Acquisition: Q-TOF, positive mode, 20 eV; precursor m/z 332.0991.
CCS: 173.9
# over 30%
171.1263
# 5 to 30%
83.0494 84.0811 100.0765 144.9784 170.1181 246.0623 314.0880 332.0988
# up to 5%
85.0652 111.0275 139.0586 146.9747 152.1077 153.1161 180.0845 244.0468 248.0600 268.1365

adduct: [M+H]+
precursor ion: C14H22NO4S2+
formula: C14H21NO4S2
rdbe: 5
smiles: Cc1csc(S(=O)(=O)N2CC(C)(C)OC3(CCOC3)C2)c1
name: 7,7-dimethyl-9-[(4-methylthiophen-2-yl)sulfonyl]-2,6-dioxa-9-azaspiro[4.5]decane
